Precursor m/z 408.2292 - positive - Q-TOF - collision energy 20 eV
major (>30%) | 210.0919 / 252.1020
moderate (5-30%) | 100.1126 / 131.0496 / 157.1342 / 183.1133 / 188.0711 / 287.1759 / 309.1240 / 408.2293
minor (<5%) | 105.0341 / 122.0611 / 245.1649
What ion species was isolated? [M+H]+
neutral_monoisotopic_mass: 407.2209
Anyone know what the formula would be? C24H29N3O3
Interpreted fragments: 252.1020 C16H14NO2+; 210.0919 C14H12NO+; 188.0711 C11H10NO2+; 157.1342 C8H17N2O+; 100.1126 C6H14N+
Diagnostic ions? 105.0341 = benzoyl
Functional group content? amide, benzene ring
Proposed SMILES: O=C(CC(NC(=O)c1ccccc1)c1ccccc1)NCC(=O)NC1CCCCC1
